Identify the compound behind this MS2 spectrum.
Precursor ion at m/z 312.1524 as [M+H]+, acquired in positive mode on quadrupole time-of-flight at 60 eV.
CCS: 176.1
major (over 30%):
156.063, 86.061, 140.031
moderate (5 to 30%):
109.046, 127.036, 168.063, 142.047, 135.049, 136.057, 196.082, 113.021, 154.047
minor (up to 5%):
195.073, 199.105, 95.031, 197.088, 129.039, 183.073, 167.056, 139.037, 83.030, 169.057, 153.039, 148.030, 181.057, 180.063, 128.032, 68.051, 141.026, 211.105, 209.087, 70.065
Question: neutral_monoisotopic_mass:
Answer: 311.1445
Question: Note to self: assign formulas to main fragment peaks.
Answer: 168.063 C9H8F2N+; 156.063 C8H8F2N+; 140.031 C7H4F2N+; 127.036 C7H5F2+; 86.061 C4H8NO+
Question: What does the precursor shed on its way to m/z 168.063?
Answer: C6H12N2O2
Question: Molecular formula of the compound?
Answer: C15H19F2N3O2
Question: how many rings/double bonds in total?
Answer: 7
Question: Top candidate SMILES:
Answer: O=C(C1CNCCO1)N1CCN(c2cc(F)ccc2F)CC1
